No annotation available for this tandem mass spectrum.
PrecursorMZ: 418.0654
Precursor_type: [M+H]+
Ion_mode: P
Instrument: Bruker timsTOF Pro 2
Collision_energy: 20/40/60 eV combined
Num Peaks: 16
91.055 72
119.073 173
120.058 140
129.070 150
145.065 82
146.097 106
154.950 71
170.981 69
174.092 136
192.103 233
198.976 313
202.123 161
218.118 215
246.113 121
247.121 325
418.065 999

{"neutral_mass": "417.0576", "precursor_ion": "C20H21BrNO4+", "fragments": "247.121 C14H17NO3+; 218.118 C13H16NO2+; 198.976 C8H8BrO+; 192.103 C11H14NO2+; 119.073 C8H9N+", "formula": "C20H20BrNO4", "rdbe": "11", "groups": "carboxylic acid, amide, benzene ring, pyrrolidine, aryl bromide", "smiles": "c1ccccc1C1CN(C(=O)C(C)Oc2ccc(Br)cc2)CC1C(=O)O"}
